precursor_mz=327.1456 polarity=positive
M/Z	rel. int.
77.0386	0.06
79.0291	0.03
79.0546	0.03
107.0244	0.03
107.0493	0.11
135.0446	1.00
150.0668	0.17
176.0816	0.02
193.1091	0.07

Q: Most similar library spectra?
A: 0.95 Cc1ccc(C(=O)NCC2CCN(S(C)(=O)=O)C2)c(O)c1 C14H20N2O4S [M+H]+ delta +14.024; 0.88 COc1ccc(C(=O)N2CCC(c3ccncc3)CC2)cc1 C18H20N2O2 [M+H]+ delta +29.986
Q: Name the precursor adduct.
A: [M+H]+
Q: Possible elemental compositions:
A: C10H24ClN6O2P (-1.1 ppm), C17H18N4O3 (+1.3 ppm), C17H26O2S2 (+2.8 ppm), C11H19N8O2P (+4.5 ppm); 46 CHNOPSFCl formulas within 10 ppm
Q: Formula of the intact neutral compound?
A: C17H18N4O3
Q: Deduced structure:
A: Cc1ccc(C(=O)N2CCN(C(=O)c3cnccn3)CC2)c(O)c1
Q: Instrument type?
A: Bruker timsTOF Pro 2
Q: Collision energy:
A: 40 eV
Q: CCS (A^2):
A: 176.2
